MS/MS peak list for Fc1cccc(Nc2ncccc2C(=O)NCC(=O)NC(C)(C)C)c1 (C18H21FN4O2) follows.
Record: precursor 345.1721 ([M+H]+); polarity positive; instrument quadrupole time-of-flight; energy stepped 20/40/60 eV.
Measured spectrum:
strong (>30%): 215.062 [C12H8FN2O+]
medium (5-30%): 244.088 [C13H11FN3O+] 272.083 [C14H11FN3O2+] 345.173 [C18H22FN4O2+]
weak (<5%): 95.030 [C6H4F+] 167.061 [C11H7N2+] 186.059 [C11H7FN2+] 187.067 [C11H8FN2+] 289.110 [C14H14FN4O2+]
